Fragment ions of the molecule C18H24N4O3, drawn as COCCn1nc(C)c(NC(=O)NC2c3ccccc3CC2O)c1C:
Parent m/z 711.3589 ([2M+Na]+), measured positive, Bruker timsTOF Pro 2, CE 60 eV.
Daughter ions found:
mz = [154.0592,207.0799,367.1741]
intensity = [0.07,0.09,1.00]
